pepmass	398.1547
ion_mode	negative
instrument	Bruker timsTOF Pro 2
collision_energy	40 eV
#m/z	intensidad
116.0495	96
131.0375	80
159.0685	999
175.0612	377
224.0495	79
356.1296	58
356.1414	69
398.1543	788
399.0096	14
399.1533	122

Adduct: [M-H]-
Neutral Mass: 399.1617
Fragments: 356.1414 C19H22N3O2S-, 356.1296 C20H22NO3S-, 159.0685 C10H9NO-, 131.0375 C8H5NO-, 116.0495 C8H6N-
Formula: C21H25N3O3S
Rdbe: 11
Smiles: c1(N2CCN(S(=O)(=O)c3ccc4c(c3)CCCC(=O)N4)CC2)cccc(C)c1
